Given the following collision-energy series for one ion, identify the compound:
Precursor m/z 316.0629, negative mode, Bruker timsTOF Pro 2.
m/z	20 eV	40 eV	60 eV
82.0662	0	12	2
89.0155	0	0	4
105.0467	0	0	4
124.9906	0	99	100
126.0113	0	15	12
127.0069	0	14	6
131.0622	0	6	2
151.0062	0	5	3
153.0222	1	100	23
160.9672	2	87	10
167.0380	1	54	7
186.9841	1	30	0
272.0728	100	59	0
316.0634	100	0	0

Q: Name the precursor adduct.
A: [M-H]-
Q: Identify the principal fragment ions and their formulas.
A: 272.0728 C12H16Cl2N3-, 186.9841 C7H5Cl2N2-, 167.0380 C8H8ClN2-, 160.9672 C5H3Cl2N2-, 153.0222 C7H6ClN2-, 127.0069 C5H4ClN2-, 82.0662 C5H8N-
Q: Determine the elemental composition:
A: C13H17Cl2N3O2
Q: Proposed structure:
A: CCC(C(=O)O)N1CCN(c2ncc(Cl)cc2Cl)CC1
